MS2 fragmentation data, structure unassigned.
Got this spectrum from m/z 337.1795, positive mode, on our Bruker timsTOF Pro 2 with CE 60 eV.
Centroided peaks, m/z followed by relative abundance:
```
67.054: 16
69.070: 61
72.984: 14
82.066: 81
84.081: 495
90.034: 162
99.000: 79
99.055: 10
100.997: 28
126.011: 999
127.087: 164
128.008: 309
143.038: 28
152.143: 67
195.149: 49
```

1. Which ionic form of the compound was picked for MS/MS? [M+H]+
2. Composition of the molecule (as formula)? C17H25ClN4O
3. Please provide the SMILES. O=C(NCc1ccc(Cl)cn1)NC1CCN(C2CCCC2)CC1
